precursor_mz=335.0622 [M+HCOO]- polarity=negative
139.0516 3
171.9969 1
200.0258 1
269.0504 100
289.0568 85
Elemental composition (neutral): C12H13ClF2N2O2. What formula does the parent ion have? C13H14ClF2N2O4-. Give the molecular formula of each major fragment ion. 289.0568 C12H12ClF2N2O2-, 269.0504 C12H11ClFN2O2-. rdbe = 6. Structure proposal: CC(NC(=O)c1ccc(F)c(Cl)c1)C(=O)NCCF. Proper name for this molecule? 2-[(3-chloro-4-fluorophenyl)formamido]-N-(2-fluoroethyl)propanamide. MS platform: Bruker timsTOF Pro 2. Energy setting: 20 eV. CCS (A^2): 170.9.
